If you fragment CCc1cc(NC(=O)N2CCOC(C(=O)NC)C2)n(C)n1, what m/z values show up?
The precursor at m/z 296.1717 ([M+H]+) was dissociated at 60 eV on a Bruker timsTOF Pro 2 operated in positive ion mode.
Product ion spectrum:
[124.051,100] C5H6N3O+
[152.083,57] C7H10N3O+
[96.056,19] C4H6N3+
[137.059,15]
[122.036,14] C5H4N3O+
[86.061,9] C4H8NO+
[136.052,5] C6H6N3O+
[81.045,5] C4H5N2+
[83.025,5] C3H3N2O+
[97.040,2] C4H5N2O+
CCS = 168.8
